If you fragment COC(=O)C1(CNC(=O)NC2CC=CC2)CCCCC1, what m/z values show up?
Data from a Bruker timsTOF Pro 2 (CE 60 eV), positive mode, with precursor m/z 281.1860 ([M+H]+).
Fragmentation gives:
           Ion m/z relative abundance         Annotation
--------------------------------------------------------
            67.056               0.05              C5H7+
            77.040               0.04              C6H5+
            79.055               0.03              C6H7+
            80.063               0.03              C6H8+
            81.071               0.06              C6H9+
            83.087               0.32             C6H11+
            91.055               0.06              C7H7+
            93.071               0.18              C7H9+
            95.086               1.00             C7H11+
           112.113               0.14            C7H14N+
           140.107               0.02           C8H14NO+
